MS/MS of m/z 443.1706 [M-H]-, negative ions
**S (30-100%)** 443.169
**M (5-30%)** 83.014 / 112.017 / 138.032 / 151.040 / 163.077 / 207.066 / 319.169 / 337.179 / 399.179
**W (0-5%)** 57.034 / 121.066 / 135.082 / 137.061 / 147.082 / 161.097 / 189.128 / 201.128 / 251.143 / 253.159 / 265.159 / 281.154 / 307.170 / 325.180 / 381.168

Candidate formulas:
C24H28O8 (-1.2 ppm), C25H29FO4S (+1.8 ppm), C19H25N8O3P (-1.9 ppm); 102 CHNOPSFCl formulas within 5 ppm
So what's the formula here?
C24H28O8
Which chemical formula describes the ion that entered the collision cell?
C24H27O8-
Structural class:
Furopyrans
Connectivity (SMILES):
CC1OC2OC(=O)C3(C)CC4=C(CO)C5=C(CC(=O)C4(C)C(C1=O)C23)C(C)(C)OC(=O)C5
Q: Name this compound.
Purpurogenolide E
What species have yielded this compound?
Penicillium purpurogenum
Which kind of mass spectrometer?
Orbitrap ID-X
Energy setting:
NCE 20/45/60 merged
